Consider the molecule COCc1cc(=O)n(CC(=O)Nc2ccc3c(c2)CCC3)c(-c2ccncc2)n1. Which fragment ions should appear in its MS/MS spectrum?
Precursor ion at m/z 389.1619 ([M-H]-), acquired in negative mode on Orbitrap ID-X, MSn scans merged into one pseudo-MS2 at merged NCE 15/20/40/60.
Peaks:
peaks = {40.0190: 30, 41.9982: 102, 144.0562: 26, 172.0509: 32, 185.0586: 261, 186.0664: 392, 200.0456: 40, 216.0766: 1000}
